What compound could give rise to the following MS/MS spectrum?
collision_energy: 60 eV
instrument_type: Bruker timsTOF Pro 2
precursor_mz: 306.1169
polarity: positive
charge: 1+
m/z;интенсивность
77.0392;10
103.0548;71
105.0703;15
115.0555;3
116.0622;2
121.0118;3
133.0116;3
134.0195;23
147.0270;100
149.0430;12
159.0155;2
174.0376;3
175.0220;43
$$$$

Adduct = [M+H]+
Fragments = 175.0220 C10H7OS+; 174.0376 C10H8NS+; 149.0430 C9H9S+; 147.0270 C9H7S+; 134.0195 C8H6S+; 77.0392 C6H5+
Formula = C16H19NO3S
Groups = amide; alcohol; benzene ring; thiophene
Name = N-[3-(2-hydroxyethyl)oxolan-3-yl]-5-methyl-1-benzothiophene-2-carboxamide
Smiles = Cc1ccc2sc(C(=O)NC3(CCO)CCOC3)cc2c1
